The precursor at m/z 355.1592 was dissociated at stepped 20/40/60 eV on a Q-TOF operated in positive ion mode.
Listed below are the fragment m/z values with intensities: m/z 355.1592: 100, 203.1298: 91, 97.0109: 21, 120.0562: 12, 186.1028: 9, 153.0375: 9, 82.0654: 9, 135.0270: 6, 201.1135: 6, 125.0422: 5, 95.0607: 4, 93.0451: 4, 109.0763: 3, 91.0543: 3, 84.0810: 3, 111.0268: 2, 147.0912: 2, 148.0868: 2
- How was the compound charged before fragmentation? [M+H]+
- Which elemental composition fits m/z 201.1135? C11H13N4+
- Which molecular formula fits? C19H22N4OS
- Unsaturation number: 11
- Which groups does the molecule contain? amide, pyridine, piperidine, thiophene
- Structure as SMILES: O=C(CCCc1cccs1)N1CCC(c2nnc3ccccn23)CC1
- What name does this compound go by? 4-(thiophen-2-yl)-1-(4-{[1,2,4]triazolo[4,3-a]pyridin-3-yl}piperidin-1-yl)butan-1-one
